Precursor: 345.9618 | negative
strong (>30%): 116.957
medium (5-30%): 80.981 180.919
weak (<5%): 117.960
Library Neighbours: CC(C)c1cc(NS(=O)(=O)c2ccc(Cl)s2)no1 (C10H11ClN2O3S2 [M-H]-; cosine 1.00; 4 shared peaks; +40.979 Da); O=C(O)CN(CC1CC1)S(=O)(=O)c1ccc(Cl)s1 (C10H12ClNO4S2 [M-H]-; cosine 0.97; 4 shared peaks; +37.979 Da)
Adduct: [M-H]-
Candidate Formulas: C12H10ClNO5S2 (+0.5 ppm), C13ClF6N3 (+1.7 ppm), C10H6NO11P (+3.5 ppm), C12H5Cl2F6N (-3.6 ppm); 89 CHNOPSFCl formulas within 10 ppm
Formula: C12H10ClNO5S2
Smiles: O=C(O)C(NS(=O)(=O)c1ccc(Cl)s1)c1ccc(O)cc1
Instrument: Bruker timsTOF Pro 2
Collision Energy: 40 eV
Ccs: 243.3
